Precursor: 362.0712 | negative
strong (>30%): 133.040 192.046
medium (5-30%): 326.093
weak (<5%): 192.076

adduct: [M+Cl]-
formula: C17H14FN3O3
precursor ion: C17H14ClFN3O3-
rdbe: 12
smiles: c1(F)ccc(NC(=O)CCC(=O)Nc2noc3ccccc23)cc1
instrument: Orbitrap ID-X
collision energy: NCE 20
